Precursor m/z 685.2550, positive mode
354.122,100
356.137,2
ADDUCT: [2M+Na]+
NEUTRAL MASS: 331.1321
FORMULA: C20H17N3O2
FRAGMENTS: 354.122 C20H17N3NaO2+
INSTRUMENT: Bruker timsTOF Pro 2
COLLISION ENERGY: 40 eV
CCS: 248.1
